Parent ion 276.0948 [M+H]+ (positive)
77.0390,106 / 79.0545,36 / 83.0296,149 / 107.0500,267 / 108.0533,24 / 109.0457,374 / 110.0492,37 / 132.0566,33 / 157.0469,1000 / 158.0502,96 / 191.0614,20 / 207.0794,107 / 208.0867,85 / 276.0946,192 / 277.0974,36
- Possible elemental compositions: C9H9N9O2 (-1.4 ppm), C14H11F2N3O (+1.8 ppm), C10H18N3O2PS (+6.5 ppm); 28 CHNOPSFCl formulas within 10 ppm
- Determine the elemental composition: C14H11F2N3O
- What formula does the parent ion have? C14H12F2N3O+
- Assigned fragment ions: 208.0867 C13H10N3+, 207.0794 C13H9N3+, 157.0469 C8H7F2O+, 107.0500 C7H7O+, 77.0390 C6H5+
- Which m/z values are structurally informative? 77.0390 = phenyl
- Annotated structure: N#Cc1ccnc(NCc2cccc(OC(F)F)c2)c1
- Instrument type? Bruker timsTOF Pro 2
- Energy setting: 20/40/60 eV combined
- CCS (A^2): 160.2
